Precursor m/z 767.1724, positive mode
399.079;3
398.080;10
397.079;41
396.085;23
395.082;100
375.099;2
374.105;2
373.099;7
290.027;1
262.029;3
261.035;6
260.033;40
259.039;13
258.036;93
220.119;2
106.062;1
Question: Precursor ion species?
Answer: [2M+Na]+
Question: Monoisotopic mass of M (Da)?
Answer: 372.0911
Question: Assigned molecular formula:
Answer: C16H21ClN2O4S
Question: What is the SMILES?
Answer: O=C(C1CCCCN1S(=O)(=O)c1ccccc1Cl)N1CCOCC1
Question: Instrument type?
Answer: Bruker timsTOF Pro 2
Question: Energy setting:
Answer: 60 eV
Question: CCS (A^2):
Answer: 263.7
